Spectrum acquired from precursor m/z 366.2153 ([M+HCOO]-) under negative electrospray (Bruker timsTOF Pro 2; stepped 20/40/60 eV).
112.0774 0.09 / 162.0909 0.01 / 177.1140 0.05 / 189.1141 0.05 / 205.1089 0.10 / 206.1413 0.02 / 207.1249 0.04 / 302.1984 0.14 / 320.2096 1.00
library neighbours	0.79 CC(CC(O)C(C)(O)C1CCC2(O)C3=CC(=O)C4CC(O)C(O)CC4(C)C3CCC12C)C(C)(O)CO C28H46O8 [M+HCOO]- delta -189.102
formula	C16H27N5O2
groups	amide; alcohol
smiles	CC1CC(C(=O)NCC2CC(c3nnc(N(C)C)[nH]3)CC2O)C1
